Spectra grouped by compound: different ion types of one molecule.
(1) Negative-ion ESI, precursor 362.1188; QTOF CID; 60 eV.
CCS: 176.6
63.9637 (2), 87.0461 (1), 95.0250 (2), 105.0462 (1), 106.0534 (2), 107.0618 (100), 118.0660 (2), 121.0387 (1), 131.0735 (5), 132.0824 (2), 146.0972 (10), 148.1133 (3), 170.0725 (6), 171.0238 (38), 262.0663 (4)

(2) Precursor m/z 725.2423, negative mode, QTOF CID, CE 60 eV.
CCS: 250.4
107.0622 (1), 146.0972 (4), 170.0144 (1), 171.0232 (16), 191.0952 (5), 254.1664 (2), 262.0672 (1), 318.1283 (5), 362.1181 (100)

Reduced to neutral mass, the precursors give 363.1261 from 362.1188 as [M-H]-; 363.1248 from 725.2423 as [2M-H]-.
Neutral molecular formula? C17H21N3O4S. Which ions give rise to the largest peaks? from the [M-H]- precursor, 262.0663 C12H12N3O2S-, 148.1133 C10H14N-, 146.0972 C10H12N-, 107.0618 C6H7N2-. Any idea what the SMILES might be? CCC(Cc1ccc(NS(=O)(=O)c2cnc3n2CCC3)cc1)C(=O)O.
